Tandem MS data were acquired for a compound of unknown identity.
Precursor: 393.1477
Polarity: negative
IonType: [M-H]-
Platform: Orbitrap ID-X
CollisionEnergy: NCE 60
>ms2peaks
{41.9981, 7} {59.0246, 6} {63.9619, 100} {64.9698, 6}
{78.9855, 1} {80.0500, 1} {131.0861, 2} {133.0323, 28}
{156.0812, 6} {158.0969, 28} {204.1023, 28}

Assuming [M-H]-, what neutral mass results? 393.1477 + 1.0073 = 394.1550 Da.
Q: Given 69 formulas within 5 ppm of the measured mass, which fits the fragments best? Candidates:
C13H27N6O4PS -0.6 ppm, 100%
C12H23FN8O4S +0.7 ppm, 100%
C17H25F3N2O3S +3.0 ppm, 100%
C19H26N2O5S -3.2 ppm, 100%
Tie-break: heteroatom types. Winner C19H26N2O5S (-3.2 ppm, RDBE 8); runner-up C13H27N6O4PS needs more element kinds.
Taking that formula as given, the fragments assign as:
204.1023 C12H14NO2-, loss of C7H11NO3S
158.0969 C11H12N-, loss of C8H13NO5S
156.0812 C11H10N-, loss of C8H15NO5S
133.0323 C5H9O2S-, loss of C14H16N2O3
64.9698 HO2S-, loss of C19H24N2O3
63.9619 O2S-, loss of C19H25N2O3
41.9981 CNO-, loss of C18H25NO4S; cyanate
Likely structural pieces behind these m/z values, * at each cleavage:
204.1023 *N1CCC(c2ccccc2C(=O)O)CC1
158.0969 *c1ccccc1C1CCN(*)CC1
156.0812 *c1ccccc1C1CCN(*)CC1
133.0323 *C1CCCCS1(=O)=O
Structure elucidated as c1ccc(C2CCN(C(=O)NCC3CCCCS3(=O)=O)CC2)c(C(=O)O)c1; its formula is C19H26N2O5S.
